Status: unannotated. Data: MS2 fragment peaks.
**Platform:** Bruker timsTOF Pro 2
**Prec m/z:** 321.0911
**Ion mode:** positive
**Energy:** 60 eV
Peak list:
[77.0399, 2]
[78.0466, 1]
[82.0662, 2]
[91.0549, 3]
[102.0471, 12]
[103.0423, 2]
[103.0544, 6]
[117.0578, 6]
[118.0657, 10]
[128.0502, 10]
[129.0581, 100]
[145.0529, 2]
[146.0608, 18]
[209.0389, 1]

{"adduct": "[M+H]+", "neutral_mass": "320.0831", "precursor_ion": "C15H17N2O4S+", "fragments": "129.0581 C9H7N+, 128.0502 C9H6N+", "diagnostic_ions": "77.0399 = phenyl", "formula": "C15H16N2O4S", "rdbe": "9", "groups": "carboxylic acid, sulfonamide, benzene ring, pyridine, pyrrolidine", "smiles": "CC1CCC(C(=O)O)N1S(=O)(=O)c1cccc2cnccc12"}
